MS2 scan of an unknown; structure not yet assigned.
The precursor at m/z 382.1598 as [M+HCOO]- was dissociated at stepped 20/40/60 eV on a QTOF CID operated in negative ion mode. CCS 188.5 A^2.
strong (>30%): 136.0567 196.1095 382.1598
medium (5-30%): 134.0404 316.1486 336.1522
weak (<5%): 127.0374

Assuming [M+HCOO]-, subtracting the adduct gives 382.1598 - 44.9982 = 337.1616 Da for the neutral.
Of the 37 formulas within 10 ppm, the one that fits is C17H21F2N3O2 (+4.2 ppm, RDBE 8).
Product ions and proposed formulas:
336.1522 C17H20F2N3O2-, loss of formic acid from the adduct (CH2O2)
196.1095 C9H14N3O2-, loss of C9H8F2O2
136.0567 C8H7FN-, loss of C10H15FN2O4
134.0404 C8H5FN-, loss of C10H17FN2O4
Assign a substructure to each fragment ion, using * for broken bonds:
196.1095 *NC(=O)NCC1CC(=O)N(C2CC2)C1
Taken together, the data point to 3-[(1-cyclopropyl-5-oxopyrrolidin-3-yl)methyl]-1-[2-(2,4-difluorophenyl)ethyl]urea (C17H21F2N3O2; C1(CNC(=O)NCCc2ccc(F)cc2F)CC(=O)N(C2CC2)C1).
